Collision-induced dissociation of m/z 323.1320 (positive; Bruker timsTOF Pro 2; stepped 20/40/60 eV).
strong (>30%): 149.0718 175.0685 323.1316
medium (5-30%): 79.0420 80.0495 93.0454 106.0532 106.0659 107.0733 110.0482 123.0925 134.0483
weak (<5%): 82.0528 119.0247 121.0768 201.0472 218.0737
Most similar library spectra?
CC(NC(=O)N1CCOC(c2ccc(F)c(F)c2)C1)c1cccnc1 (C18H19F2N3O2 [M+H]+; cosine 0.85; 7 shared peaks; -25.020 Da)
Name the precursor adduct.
[M+H]+
Mass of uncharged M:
322.1241
Possible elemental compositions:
C15H16F2N4O2 (+1.8 ppm), C14H20F2O6 (+6.0 ppm), C17H19FO5 (+9.5 ppm); 50 CHNOPSFCl formulas within 10 ppm
Which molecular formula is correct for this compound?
C15H16F2N4O2
2D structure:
CC(NC(=O)Nc1cccc(OCC(F)F)n1)c1ccncc1
